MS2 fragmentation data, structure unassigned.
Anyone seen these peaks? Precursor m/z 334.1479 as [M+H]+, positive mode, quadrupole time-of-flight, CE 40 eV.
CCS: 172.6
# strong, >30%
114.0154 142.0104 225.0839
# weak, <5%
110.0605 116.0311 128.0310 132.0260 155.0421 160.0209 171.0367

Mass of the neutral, [M+H]+ basis: 334.1479 - 1.0073 = 333.1406 Da
Even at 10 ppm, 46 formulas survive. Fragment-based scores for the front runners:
C16H17F2N5O +1.5 ppm, 100%
C13H18F3N5O2 -1.9 ppm, 100%
C10H19N7O6 +2.8 ppm, 100%
C14H22F2N3O2P -3.4 ppm, 100%
C15H22ClF2N3O -4.0 ppm, 100%
The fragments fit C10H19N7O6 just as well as C16H17F2N5O, but the true formula is C16H17F2N5O (+1.5 ppm, RDBE 10).
Assign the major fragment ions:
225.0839 C11H11F2N2O+, loss of C5H7N3
142.0104 C6H2F2NO+, loss of C10H16N4
114.0154 C5H2F2N+, loss of C11H16N4O
110.0605 C6H8NO+, loss of C10H10F2N4
Portions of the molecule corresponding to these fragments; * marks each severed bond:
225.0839 *CC1CCCN1C(=O)c1ncc(F)cc1F
142.0104 *C(=O)c1ncc(F)cc1F
114.0154 *c1ncc(F)cc1F
110.0605 *CC1CCCN1C(*)=O
Solution: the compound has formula C16H17F2N5O and SMILES O=C(c1ncc(F)cc1F)N1CCCC1Cn1cc(C2CC2)nn1.
Other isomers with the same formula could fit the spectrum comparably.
